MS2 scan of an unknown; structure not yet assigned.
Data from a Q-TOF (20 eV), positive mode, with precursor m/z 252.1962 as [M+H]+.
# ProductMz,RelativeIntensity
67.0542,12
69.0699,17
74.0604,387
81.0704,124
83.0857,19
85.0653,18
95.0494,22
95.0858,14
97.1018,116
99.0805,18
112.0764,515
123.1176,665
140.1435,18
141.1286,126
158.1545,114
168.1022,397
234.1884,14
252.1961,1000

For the [M+H]+ case the neutral comes to 252.1962 - 1.0073 = 251.1889 Da.
Mass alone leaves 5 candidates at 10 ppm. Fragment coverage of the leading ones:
C8H25N7S -1.2 ppm, 42%
C15H25NO2 +1.6 ppm, 100%
C10H26ClN5 +5.0 ppm, 35%
C8H22FN7O +7.7 ppm, 42%
Discriminating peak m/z 123.1176: C15H25NO2 explains as C9H15+; C8H25N7S has no candidate.
Selected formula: C15H25NO2 (error +1.6 ppm, RDBE 4).
With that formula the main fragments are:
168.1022 C9H14NO2+, loss of C6H12
158.1545 C9H20NO+, loss of C6H6O
141.1286 C9H17O+, loss of C6H9NO
123.1176 C9H15+, loss of C6H11NO2
112.0764 C6H10NO+, loss of C9H16O
97.1018 C7H13+, loss of C8H13NO2
81.0704 C6H9+, loss of C9H17NO2
74.0604 C3H8NO+, loss of C12H18O
Observed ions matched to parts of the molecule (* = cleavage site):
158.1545 *NC1CCOC(C(C)(C)C)C1
141.1286 *C1CCOC(C(C)(C)C)C1
112.0764 *NC(=O)C1CC=CC1
81.0704 *CC(*)C(C)(C)C
Spectrum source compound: CC(C)(C)C1CC(NC(=O)C2CC=CC2)CCO1, C15H25NO2.
